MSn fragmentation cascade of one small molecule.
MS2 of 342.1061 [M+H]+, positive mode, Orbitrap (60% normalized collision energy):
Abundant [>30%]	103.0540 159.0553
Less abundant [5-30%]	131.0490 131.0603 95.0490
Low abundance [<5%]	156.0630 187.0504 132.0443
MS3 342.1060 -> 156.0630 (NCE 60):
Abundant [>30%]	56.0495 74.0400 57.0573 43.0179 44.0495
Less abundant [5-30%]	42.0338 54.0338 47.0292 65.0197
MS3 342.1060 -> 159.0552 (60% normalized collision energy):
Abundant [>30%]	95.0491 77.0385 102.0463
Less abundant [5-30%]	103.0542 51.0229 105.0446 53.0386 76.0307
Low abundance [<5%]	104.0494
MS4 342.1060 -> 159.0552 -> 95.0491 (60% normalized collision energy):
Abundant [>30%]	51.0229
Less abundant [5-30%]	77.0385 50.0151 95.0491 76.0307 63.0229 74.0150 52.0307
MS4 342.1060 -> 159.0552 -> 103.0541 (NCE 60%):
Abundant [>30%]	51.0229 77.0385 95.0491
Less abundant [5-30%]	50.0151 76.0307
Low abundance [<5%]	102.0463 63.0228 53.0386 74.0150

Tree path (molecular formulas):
C15H15F3N3O3+ -(C10H6N2O2)-> C5H9F3NO+
C15H15F3N3O3+ -(C6H8F3NO2)-> C9H7N2O+ -(CN2O)-> C8H7+
{"formula": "C15H14F3N3O3", "smiles": "O=C(Cc1n[nH]c(=O)c2ccccc12)N1CCOC(C(F)(F)F)C1"}
